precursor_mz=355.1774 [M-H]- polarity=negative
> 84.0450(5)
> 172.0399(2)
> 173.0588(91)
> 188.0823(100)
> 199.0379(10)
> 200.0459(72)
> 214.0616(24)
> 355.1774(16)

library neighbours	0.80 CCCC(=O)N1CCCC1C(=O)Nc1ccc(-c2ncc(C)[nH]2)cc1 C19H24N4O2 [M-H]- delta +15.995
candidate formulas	C19H24N4O3 (-0.5 ppm), C15H28F3N2O2P (+1.8 ppm), C14H24F4N4O2 (+3.2 ppm); 25 CHNOPSFCl formulas within 5 ppm
formula	C19H24N4O3
smiles	COc1ccccc1-c1cc(NC(=O)C(C(C)C)N2CCCC2=O)n[nH]1
instrument	Orbitrap ID-X
collision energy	NCE 45
